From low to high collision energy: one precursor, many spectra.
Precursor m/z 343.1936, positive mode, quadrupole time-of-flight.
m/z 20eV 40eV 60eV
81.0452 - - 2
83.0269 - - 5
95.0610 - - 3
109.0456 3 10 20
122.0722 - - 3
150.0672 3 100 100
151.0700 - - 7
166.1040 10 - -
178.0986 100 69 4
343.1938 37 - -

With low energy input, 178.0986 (C9H12N3O+) is the prominent product ion; with high energy input, 150.0672 (C7H8N3O+) is.
ADDUCT	[M+H]+
FRAGMENTS	178.0986 C9H12N3O+, 150.0672 C7H8N3O+, 109.0456 C7H6F+
FORMULA	C19H23FN4O
SMILES	N(C(=O)N(Cc1ccc(F)cc1)C1CC1)c1cc(C2CCC2)nn1C
NAME	3-(3-cyclobutyl-1-methyl-1H-pyrazol-5-yl)-1-cyclopropyl-1-[(4-fluorophenyl)methyl]urea
